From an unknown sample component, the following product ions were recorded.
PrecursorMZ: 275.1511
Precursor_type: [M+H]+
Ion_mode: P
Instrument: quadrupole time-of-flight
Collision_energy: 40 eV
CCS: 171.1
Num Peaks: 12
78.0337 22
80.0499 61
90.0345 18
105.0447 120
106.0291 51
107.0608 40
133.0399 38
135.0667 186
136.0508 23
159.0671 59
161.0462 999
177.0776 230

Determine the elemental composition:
C14H18N4O2
Give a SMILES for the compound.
C1CCCCC1(O)CC(=O)Nc1ccc2[nH]nnc2c1
Name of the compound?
N-(1H-1,2,3-benzotriazol-5-yl)-2-(1-hydroxycyclohexyl)acetamide
